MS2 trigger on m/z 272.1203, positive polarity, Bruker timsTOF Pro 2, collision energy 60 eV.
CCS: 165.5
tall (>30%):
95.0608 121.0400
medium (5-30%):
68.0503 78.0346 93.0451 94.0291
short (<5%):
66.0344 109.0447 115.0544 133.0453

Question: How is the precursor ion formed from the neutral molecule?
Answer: [M+H]+
Question: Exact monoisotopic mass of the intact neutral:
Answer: 271.1121
Question: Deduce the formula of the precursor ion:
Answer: C15H15FN3O+
Question: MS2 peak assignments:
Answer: 121.0400 C6H5N2O+; 115.0544 C9H7+; 95.0608 C5H7N2+; 93.0451 C5H5N2+; 68.0503 C4H6N+
Question: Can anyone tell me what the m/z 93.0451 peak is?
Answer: C5H5N2+
Question: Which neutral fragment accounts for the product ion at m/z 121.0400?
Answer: C9H10FN
Question: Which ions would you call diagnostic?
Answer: 109.0447 = fluorobenzyl
Question: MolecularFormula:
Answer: C15H14FN3O
Question: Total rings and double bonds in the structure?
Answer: 10
Question: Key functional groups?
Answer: urea; benzene ring; pyridine; aryl fluoride
Question: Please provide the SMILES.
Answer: O=C(Nc1cccnc1)NC1(c2cccc(F)c2)CC1
